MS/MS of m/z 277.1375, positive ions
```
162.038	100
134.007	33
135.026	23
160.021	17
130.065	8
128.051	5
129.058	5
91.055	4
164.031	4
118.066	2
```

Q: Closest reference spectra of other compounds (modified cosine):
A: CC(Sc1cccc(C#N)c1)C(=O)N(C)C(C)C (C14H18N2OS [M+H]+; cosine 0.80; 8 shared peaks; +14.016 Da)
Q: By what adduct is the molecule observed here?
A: [M+H]+
Q: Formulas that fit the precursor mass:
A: C15H20N2OS (+2.1 ppm), C14H25ClOS (-4.5 ppm), C9H20ClF3N4 (-9.5 ppm); 22 CHNOPSFCl formulas within 10 ppm
Q: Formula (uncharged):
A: C15H20N2OS
Q: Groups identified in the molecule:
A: amide, nitrile, thioether, benzene ring
Q: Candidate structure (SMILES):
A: CCC(C)(C)NC(=O)C(C)Sc1cccc(C#N)c1
Q: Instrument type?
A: Bruker timsTOF Pro 2
Q: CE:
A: 40 eV
Q: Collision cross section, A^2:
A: 165.0
